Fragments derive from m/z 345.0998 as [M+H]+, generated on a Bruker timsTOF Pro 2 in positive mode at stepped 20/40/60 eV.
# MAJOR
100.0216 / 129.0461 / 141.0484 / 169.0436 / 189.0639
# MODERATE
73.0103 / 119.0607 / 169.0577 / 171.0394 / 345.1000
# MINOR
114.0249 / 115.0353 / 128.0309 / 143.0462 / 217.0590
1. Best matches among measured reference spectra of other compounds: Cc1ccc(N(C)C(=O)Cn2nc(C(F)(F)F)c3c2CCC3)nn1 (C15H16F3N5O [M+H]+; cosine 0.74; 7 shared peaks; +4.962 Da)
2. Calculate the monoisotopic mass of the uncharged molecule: 344.0919
3. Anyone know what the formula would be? C14H15F3N4OS
4. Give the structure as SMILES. Cc1csc(N(C)C(=O)Cn2nc(C(F)(F)F)c3c2CCC3)n1
